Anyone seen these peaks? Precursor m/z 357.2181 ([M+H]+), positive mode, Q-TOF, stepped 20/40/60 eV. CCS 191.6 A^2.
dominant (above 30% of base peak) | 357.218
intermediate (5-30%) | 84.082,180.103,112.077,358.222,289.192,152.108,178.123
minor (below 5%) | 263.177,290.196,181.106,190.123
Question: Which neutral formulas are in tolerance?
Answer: C19H33O4P (-2.3 ppm), C21H28N2O3 (+2.3 ppm), C19H30F2N2S (+2.9 ppm); 42 CHNOPSFCl formulas within 10 ppm
Question: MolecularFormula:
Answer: C21H28N2O3
Question: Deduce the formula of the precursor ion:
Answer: C21H29N2O3+
Question: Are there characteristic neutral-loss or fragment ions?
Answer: 84.082 = tetrahydropyridinium (piperidine type)
Question: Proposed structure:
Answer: C1CC1C(=O)N1CCCC(C(=O)N2CCC(Oc3ccccc3)CC2)C1
Question: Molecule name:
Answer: 1-cyclopropanecarbonyl-3-(4-phenoxypiperidine-1-carbonyl)piperidine
